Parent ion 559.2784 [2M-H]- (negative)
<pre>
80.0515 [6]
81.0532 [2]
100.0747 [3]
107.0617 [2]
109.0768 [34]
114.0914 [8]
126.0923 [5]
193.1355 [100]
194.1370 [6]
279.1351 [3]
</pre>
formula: C14H20N2O4
precursor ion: C28H39N4O8-
groups: carboxylic acid, amide, piperidine
smiles: CCCCC(=O)N1CCC(c2cc(C(=O)O)on2)CC1
instrument: Bruker timsTOF Pro 2
collision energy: 60 eV
ccs: 242.8
